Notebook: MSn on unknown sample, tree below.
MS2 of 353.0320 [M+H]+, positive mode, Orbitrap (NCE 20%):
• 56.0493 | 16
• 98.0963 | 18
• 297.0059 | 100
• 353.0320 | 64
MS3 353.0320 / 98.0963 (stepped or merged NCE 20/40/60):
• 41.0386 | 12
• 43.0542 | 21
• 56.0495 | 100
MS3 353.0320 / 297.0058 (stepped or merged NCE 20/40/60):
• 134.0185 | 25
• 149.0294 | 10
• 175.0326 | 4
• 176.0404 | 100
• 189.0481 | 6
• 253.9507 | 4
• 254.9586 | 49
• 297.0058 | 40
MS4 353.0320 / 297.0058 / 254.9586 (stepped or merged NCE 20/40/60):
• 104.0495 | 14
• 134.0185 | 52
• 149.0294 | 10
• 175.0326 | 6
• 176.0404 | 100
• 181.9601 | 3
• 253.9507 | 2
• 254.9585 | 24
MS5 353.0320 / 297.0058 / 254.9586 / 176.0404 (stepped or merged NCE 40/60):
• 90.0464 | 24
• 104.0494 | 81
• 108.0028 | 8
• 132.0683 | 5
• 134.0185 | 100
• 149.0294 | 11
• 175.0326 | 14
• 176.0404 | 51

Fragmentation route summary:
C15H18BrN2OS+, minus C9H6BrNOS gives C6H12N+
C15H18BrN2OS+, minus C3H4O gives C12H14BrN2S+, minus C3H6 gives C9H8BrN2S+
Determine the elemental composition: C15H17BrN2OS. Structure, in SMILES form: c1sc(N(CCC)C(=O)CC)nc1-c1cccc(Br)c1.
